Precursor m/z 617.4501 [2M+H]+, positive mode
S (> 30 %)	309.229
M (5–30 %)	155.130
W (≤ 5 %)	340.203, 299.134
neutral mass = 308.2212
formula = C16H28N4O2
smiles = CC(C)c1nnc(CNC(=O)C2CCCOC2C(C)C)n1C
instrument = Bruker timsTOF Pro 2
collision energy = 40 eV
ccs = 246.9
